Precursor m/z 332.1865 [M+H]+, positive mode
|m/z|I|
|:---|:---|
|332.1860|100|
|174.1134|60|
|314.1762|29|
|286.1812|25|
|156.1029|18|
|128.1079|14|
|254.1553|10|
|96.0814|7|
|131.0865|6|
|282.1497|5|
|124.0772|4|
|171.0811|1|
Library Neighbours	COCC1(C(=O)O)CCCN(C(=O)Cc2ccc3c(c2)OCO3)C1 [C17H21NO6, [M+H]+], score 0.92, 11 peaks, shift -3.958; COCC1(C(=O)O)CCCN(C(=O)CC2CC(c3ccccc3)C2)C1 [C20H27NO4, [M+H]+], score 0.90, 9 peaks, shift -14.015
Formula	C19H25NO4
Fragments	314.1762 C19H24NO3+, 286.1812 C18H24NO2+, 174.1134 C8H16NO3+, 156.1029 C8H14NO2+, 128.1079 C7H14NO+
Groups	carboxylic acid, amide, methoxy, benzene ring, piperidine
Smiles	COCC1(C(=O)O)CCCN(C(=O)Cc2ccc3c(c2)CCC3)C1
Name	1-[2-(2,3-dihydro-1H-inden-5-yl)acetyl]-3-(methoxymethyl)piperidine-3-carboxylic acid
Instrument	Bruker timsTOF Pro 2
Collision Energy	20 eV
Ccs	181.6
